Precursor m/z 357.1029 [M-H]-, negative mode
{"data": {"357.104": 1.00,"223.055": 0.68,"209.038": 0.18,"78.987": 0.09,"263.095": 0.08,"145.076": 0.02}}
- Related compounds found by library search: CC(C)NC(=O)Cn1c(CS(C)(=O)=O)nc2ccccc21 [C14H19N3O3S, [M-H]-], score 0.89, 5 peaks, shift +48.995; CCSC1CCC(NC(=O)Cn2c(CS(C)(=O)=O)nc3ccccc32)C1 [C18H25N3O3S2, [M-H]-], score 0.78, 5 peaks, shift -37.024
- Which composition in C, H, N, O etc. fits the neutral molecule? C17H18N4O3S
- Ring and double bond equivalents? 11
- What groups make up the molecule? amide, sulfone, benzene ring, pyridine, imidazole
- SMILES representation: CS(=O)(=O)Cc1nc2ccccc2n1CC(=O)NCc1ccccn1
- Instrument: Bruker timsTOF Pro 2
- Collision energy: 20 eV
- Collision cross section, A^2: 195.3
